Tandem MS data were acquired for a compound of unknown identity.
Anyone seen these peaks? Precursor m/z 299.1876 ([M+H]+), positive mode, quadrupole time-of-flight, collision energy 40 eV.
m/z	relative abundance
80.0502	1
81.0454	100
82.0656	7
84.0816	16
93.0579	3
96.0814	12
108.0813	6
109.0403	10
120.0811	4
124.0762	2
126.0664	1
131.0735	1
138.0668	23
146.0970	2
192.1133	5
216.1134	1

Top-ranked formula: C17H22N4O. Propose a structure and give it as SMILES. c1c(C)cccc1NC1CCN(C(=O)Cn2cccn2)CC1.
